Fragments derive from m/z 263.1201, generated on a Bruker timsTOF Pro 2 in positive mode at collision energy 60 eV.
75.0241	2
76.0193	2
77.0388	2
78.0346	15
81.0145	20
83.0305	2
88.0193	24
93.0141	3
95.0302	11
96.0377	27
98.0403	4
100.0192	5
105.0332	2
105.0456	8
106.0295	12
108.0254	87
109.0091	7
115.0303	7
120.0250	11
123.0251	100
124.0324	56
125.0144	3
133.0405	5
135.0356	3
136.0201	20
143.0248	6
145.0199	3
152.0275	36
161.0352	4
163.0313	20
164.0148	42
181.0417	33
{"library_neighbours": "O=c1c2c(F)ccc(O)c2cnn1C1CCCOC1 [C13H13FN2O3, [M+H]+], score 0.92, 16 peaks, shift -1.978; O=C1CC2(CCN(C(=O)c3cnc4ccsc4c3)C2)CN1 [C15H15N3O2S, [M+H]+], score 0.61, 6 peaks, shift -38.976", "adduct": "[M+H]+", "neutral_mass": "262.1118", "formula": "C14H15FN2O2", "diagnostic_ions": "77.0388 = phenyl", "smiles": "O=c1c2c(F)ccc(O)c2cnn1C1CCCCC1"}
